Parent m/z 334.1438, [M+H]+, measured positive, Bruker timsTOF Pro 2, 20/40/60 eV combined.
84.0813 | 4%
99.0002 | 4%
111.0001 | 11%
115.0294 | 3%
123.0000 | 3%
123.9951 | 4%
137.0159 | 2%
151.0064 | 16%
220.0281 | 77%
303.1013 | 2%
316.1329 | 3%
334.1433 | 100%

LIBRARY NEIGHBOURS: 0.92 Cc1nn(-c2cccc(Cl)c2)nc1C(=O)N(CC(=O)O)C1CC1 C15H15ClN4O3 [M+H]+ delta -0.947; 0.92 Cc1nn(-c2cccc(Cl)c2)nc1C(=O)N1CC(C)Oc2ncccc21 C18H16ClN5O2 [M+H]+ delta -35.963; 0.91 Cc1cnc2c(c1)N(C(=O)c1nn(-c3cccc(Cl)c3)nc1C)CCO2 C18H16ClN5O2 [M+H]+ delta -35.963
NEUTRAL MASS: 333.1356
FORMULA: C16H20ClN5O
NEUTRAL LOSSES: H2O (water) to 316.1329
SMILES: CNCC1CCN(C(=O)c2nn(-c3cccc(Cl)c3)nc2C)C1
